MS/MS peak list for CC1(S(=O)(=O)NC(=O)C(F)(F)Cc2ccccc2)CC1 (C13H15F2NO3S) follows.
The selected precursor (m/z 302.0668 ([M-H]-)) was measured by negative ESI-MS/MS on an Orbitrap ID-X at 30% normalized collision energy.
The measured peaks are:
mass = np.array([302.066, 282.060, 262.054, 134.028, 101.039])
ab = np.array([19, 100, 13, 6, 12])
